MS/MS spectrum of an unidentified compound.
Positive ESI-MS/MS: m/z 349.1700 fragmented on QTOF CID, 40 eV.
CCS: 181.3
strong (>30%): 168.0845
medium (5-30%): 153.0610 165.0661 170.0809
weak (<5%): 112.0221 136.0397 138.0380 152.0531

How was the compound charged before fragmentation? [M+H]+. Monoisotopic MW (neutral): 348.1620. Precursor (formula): C17H25N4O2S+. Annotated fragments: 168.0845 C9H14NS+; 165.0661 C8H9N2O2+; 153.0610 C8H11NS+; 152.0531 C8H10NS+. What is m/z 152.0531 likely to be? C8H10NS+. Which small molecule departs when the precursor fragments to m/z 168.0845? C8H11N3O2. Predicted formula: C17H24N4O2S. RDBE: 8. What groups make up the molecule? amide; thiazole. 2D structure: Cc1nn(C)c(=O)c(C(=O)NC(C)c2nc(C(C)(C)C)cs2)c1C.
